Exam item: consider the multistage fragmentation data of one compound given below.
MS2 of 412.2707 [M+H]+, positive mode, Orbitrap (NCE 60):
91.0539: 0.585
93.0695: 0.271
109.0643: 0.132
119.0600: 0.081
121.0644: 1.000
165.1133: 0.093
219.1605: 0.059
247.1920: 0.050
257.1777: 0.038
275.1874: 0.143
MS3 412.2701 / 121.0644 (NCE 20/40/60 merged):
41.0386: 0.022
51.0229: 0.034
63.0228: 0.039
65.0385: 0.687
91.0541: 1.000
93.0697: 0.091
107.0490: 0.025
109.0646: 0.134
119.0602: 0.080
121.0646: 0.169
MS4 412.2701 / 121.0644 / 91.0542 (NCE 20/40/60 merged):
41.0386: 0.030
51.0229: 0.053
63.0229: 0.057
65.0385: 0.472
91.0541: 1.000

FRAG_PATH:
C23H34N5O2+, minus C15H25N5O gives C8H9O+, minus CH2O gives C7H7+
Q: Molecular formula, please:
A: C23H33N5O2
Q: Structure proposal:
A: CCCNc1cc(N2CCC(CCC(=O)NCc3ccccc3OC)CC2)ncn1
Q: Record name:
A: N-[(2-METHOXYPHENYL)METHYL]-3-{1-[6-(PROPYLAMINO)PYRIMIDIN-4-YL]PIPERIDIN-4-YL}PROPANAMIDE
